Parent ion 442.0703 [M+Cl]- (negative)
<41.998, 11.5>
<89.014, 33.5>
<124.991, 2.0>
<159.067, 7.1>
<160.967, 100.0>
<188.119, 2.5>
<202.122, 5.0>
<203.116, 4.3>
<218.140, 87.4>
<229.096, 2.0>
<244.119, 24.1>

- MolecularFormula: C17H19Cl2N7O
- Give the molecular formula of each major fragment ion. 218.140 C11H16N5-, 160.967 C5H3Cl2N2-, 89.014 C5HN2-
- To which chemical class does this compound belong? Pyrazolopyridines
- Compound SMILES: Cc1nn(C)c2nc(NNC(=O)Nc3cc(Cl)nc(Cl)c3)cc(C(C)C)c12
- MS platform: Orbitrap ID-X
- Collision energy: 60% (normalized)
